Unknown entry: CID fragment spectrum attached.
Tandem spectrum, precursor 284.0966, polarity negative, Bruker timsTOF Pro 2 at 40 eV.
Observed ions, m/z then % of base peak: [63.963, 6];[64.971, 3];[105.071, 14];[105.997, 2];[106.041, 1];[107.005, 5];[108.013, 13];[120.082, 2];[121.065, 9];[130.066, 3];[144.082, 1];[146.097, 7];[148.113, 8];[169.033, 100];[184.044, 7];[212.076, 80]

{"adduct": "[M-H]-", "formula": "C13H19NO4S", "smiles": "CCc1ccccc1S(=O)(=O)N(CC)C(C)C(=O)O"}
